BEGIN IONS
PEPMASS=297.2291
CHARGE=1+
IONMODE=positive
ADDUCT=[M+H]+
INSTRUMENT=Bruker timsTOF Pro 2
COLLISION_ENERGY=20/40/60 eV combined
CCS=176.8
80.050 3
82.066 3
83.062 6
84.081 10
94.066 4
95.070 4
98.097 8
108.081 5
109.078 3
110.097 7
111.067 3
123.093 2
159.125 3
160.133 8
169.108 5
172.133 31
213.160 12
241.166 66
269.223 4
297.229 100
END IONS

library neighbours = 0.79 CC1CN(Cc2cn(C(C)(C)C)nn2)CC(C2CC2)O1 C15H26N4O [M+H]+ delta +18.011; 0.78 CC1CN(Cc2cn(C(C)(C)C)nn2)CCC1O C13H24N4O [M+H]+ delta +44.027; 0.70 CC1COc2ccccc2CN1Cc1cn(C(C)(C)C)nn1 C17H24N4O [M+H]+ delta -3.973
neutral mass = 296.2212
candidate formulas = C12H29FN4O3 (-1.8 ppm), C15H28N4O2 (+2.0 ppm), C10H29ClN8 (+4.9 ppm); 5 CHNOPSFCl formulas within 10 ppm
formula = C15H28N4O2
precursor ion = C15H29N4O2+
fragments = 241.166 C11H21N4O2+; 172.133 C9H18NO2+; 84.081 C5H10N+
groups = methoxy, tertiary amine, morpholine
smiles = C1(COC)CN(Cc2cn(C(C)(C)C)nn2)CC(C)(C)O1
